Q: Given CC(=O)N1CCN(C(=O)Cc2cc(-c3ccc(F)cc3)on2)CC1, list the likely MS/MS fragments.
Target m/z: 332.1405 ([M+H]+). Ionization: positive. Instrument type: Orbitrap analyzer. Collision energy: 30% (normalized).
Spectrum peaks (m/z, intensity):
86.0597 ... 0.05 = C4H8NO+, 87.0913 ... 1.00 = C4H11N2+, 96.0804 ... 0.02 = C6H10N+, 113.0705 ... 0.02 = C5H9N2O+, 123.0239 ... 0.03, 129.1019 ... 0.41 = C6H13N2O+
148.0554 ... 0.02 = C9H7FN+, 194.0610 ... 0.04, 204.0456 ... 0.60 = C11H7FNO2+, 247.0877 ... 0.04 = C13H12FN2O2+, 290.1303 ... 0.90 = C15H17FN3O2+, 332.1402 ... 0.09 = C17H19FN3O3+
